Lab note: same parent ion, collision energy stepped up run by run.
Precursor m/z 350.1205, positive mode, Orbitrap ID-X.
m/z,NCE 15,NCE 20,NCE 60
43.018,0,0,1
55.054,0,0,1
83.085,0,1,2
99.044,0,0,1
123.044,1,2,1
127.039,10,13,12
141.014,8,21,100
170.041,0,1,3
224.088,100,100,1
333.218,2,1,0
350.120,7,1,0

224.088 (C12H12F2NO+) rules the low-energy spectrum, and 141.014 (C7H3F2O+) rules the high-energy one.
1. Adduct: [M+H]+
2. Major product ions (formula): 224.088 C12H12F2NO+, 141.014 C7H3F2O+, 127.039 C6H7O3+
3. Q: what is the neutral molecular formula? C18H17F2NO4
4. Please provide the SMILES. Cc1cc(OC2CCN(C(=O)c3c(F)cccc3F)CC2)cc(=O)o1
